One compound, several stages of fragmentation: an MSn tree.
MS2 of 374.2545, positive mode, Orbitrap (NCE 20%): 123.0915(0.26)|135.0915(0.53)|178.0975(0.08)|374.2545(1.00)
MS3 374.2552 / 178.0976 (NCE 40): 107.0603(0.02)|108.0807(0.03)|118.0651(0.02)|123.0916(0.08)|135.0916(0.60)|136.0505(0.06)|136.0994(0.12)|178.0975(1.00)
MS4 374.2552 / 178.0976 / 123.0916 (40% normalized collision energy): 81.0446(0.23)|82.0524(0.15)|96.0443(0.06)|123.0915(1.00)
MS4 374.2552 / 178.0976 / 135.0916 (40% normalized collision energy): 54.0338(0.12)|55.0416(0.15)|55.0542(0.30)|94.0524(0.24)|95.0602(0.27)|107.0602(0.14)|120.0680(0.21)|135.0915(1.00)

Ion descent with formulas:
C20H32N5O2+, minus C11H20N2O gives C9H12N3O+, minus C2HNO gives C7H11N2+
C20H32N5O2+, minus C11H20N2O gives C9H12N3O+, minus CHNO gives C8H11N2+
Adduct	[M+H]+
Formula	C20H31N5O2
Smiles	CC(=O)N1CCN(C(=O)NCc2cnc3n2CCCC3)CC12CCCCC2
